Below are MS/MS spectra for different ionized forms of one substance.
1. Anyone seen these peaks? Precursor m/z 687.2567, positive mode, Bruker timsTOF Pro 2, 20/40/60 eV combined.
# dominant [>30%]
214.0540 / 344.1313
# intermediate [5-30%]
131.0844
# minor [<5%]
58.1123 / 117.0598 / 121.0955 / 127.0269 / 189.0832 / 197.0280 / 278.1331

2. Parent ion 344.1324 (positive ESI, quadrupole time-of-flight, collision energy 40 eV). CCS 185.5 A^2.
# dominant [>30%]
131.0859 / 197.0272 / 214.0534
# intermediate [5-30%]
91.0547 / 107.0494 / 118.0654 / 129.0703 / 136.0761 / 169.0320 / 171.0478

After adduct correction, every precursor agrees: 343.1247 from 687.2567 as [2M+H]+; 343.1251 from 344.1324 as [M+H]+.
Provide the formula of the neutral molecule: C19H21NO3S
Assigned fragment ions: from the [M+H]+ precursor, 214.0534 C9H12NO3S+; 197.0272 C9H9O3S+; 171.0478 C8H11O2S+; 131.0859 C10H11+; 91.0547 C7H7+
Common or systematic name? 5-methanesulfonyl-2-methyl-N-(2-methyl-2,3-dihydro-1H-inden-2-yl)benzamide
SMILES: Cc1ccc(S(C)(=O)=O)cc1C(=O)NC1(C)Cc2ccccc2C1
